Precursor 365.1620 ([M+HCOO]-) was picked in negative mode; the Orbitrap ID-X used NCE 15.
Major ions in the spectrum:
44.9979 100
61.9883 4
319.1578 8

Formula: C19H20N4O
What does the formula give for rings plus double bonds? 12
Connectivity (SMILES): O=C(NCc1cnn2c1CCCC2)c1ccc(-n2cccc2)cc1
